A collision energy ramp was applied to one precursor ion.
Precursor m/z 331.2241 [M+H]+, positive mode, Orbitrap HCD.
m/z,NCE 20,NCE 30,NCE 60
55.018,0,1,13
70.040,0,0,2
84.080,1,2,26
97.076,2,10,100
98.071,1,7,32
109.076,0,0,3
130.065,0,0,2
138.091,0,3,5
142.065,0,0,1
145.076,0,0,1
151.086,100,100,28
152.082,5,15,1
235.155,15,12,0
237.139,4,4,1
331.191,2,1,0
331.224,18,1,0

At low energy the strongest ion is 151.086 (C8H11N2O+), but at high energy 97.076 (C5H9N2+) outgrows it.
FRAGMENTS: 235.155 C12H19N4O+; 152.082 C7H10N3O+; 151.086 C8H11N2O+; 98.071 C4H8N3+; 97.076 C5H9N2+; 84.080 C5H10N+; 55.018 C3H3O+
FORMULA: C17H26N6O
NAME: 3-(3,5-DIMETHYL-1H-PYRAZOL-1-YL)-1-[2-(4-ETHYL-4H-1,2,4-TRIAZOL-3-YL)PIPERIDIN-1-YL]PROPAN-1-ONE
SMILES: n1ncn(CC)c1C1CCCCN1C(=O)CCn1nc(C)cc1C
